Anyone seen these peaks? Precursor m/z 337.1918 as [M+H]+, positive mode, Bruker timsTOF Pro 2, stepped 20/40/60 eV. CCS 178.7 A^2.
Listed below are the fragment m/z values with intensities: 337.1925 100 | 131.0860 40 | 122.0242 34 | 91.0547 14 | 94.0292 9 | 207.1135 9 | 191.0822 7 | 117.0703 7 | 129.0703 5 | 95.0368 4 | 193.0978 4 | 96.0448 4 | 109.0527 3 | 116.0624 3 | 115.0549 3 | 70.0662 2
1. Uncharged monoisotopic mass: 336.1838
2. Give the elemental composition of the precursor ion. C21H25N2O2+
3. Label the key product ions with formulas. 207.1135 C11H15N2O2+; 131.0860 C10H11+; 122.0242 C6H4NO2+; 94.0292 C5H4NO+; 91.0547 C7H7+
4. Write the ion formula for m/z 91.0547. C7H7+
5. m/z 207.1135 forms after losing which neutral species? C10H10
6. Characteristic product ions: 91.0547 = benzyl/tropylium
7. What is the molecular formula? C21H24N2O2
8. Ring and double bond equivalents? 11
9. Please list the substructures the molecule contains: amide, benzene ring, pyridine, pyrrolidine
10. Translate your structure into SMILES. O=C(c1cc[nH]c(=O)c1)N1CCCC1CC1CCCc2ccccc21
